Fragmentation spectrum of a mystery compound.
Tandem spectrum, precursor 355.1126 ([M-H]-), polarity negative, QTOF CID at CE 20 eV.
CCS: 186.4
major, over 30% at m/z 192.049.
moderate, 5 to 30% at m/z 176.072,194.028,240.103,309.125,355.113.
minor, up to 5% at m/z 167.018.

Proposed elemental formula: C19H20N2O3S. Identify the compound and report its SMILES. COc1ccc(C(=O)N2CSCC2C(=O)NCc2ccccc2)cc1.
